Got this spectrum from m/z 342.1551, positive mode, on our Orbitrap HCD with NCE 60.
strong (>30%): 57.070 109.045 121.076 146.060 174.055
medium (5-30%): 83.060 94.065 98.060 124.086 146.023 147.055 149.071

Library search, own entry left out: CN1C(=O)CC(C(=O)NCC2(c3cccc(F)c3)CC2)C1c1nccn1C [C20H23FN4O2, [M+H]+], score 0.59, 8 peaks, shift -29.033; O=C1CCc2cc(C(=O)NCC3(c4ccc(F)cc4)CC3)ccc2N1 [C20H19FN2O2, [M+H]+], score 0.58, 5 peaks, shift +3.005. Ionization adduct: [M+H]+. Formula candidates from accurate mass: C17H27NO2S2 (-1.5 ppm), C17H19N5O3 (-2.8 ppm), C7H20ClF4N9 (+3.5 ppm), C10H24N5O6P (+4.1 ppm); 22 CHNOPSFCl formulas within 5 ppm. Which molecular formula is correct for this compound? C17H19N5O3. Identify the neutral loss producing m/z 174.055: C7H12N4O. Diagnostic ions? 57.070 = butyl cation. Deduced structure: CN1C(=O)CC(C(=O)Nc2cccc(C(N)=O)c2)C1c1ccnn1C.
